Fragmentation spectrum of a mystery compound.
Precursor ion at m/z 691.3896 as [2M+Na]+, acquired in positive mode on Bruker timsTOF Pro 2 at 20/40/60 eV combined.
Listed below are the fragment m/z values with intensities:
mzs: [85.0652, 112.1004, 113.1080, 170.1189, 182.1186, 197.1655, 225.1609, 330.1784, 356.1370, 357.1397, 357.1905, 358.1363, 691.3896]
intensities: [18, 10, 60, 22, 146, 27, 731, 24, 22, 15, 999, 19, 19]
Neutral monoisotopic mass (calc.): 334.2005. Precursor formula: C34H52N8NaO6+. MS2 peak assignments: 357.1905 C17H26N4NaO3+; 182.1186 C10H16NO2+; 113.1080 C6H13N2+. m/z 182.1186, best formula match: C10H16NO2+. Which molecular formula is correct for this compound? C17H26N4O3. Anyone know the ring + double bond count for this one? 7. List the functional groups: amide; tertiary amine. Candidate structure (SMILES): C1COC(C(=O)N2CCCN(Cc3noc(C4CC4)n3)CC2)C1C.
